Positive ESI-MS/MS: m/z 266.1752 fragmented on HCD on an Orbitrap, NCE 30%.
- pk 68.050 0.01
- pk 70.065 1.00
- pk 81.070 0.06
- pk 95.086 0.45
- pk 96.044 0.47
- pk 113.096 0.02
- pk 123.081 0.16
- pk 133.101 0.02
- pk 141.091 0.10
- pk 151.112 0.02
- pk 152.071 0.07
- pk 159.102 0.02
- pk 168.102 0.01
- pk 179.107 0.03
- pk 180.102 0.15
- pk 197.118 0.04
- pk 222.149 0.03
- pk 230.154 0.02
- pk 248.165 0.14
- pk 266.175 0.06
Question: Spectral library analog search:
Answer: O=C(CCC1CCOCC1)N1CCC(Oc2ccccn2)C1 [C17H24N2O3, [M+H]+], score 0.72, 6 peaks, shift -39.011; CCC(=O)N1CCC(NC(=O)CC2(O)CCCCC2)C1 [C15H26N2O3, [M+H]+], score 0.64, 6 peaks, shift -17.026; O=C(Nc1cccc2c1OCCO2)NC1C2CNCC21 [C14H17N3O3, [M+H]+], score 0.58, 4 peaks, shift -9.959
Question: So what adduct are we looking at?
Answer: [M+H-H2O]+
Question: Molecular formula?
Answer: C15H25NO4
Question: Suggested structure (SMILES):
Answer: CC(C(=O)CCCCC(O)C(C)O)C(=O)N1C=CCC1
